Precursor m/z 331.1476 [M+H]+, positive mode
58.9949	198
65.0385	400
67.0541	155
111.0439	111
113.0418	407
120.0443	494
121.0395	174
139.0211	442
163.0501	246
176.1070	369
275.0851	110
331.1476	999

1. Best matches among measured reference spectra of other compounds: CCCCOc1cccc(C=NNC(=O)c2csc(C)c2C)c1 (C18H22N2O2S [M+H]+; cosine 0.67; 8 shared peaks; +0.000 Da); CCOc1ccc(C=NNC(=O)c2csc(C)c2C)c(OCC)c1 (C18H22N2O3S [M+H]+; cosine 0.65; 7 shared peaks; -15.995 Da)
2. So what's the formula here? C18H22N2O2S
3. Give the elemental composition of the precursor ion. C18H23N2O2S+
4. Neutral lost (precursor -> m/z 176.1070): C7H9NOS
5. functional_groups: amide; benzene ring; thiophene
6. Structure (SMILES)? c1sc(C)c(C)c1C(=O)NN=Cc1ccc(OCC(C)C)cc1
7. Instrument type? Orbitrap ID-X, MSn scans merged into one pseudo-MS2
8. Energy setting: stepped or merged NCE 20/30/40/60
